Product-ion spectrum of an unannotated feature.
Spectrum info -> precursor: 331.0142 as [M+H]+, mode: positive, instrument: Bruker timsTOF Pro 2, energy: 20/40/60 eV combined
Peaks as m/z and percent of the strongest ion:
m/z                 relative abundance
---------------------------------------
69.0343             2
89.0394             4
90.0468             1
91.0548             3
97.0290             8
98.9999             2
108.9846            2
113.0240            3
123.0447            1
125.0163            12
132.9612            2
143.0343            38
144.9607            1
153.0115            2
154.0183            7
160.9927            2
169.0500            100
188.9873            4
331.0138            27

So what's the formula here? C14H12Cl2O5
Deduced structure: O=c1cc(CO)occ1OCCOc1cc(Cl)ccc1Cl
